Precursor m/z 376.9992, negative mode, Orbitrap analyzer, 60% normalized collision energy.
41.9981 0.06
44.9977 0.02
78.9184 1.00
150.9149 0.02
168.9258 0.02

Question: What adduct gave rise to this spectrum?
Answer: [M+HCOO]-
Question: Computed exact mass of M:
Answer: 332.0008
Question: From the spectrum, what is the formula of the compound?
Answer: C11H13BrN2O5
Question: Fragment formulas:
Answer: 78.9184 Br-; 41.9981 CNO-
Question: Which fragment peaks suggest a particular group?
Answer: 78.9184 = bromide, 41.9981 = cyanate
Question: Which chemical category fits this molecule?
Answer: Nucleosides, nucleotides, and analogues > Pyrimidine nucleosides > Pyrimidine 2-deoxyribonucleosides
Question: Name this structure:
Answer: Brivudine
Question: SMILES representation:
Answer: C(O)C1OC(n2cc(C=CBr)c(=O)[nH]c2=O)CC1O
